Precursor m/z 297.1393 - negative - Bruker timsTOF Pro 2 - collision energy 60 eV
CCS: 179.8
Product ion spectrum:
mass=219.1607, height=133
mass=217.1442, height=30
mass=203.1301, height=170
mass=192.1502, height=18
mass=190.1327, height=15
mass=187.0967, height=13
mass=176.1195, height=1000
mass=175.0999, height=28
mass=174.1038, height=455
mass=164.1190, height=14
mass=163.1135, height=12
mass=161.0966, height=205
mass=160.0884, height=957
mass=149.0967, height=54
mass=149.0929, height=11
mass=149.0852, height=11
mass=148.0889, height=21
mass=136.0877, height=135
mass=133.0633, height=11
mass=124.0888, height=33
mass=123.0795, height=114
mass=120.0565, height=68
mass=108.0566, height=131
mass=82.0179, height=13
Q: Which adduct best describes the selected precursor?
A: [M-H]-
Q: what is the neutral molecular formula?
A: C13H22N4O2S
Q: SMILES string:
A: CC(C)c1n[nH]c(C2CN(S(C)(=O)=O)CC2C2CC2)n1
Q: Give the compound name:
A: 5-[(3R,4R)-4-cyclopropyl-1-methanesulfonylpyrrolidin-3-yl]-3-(propan-2-yl)-1H-1,2,4-triazole
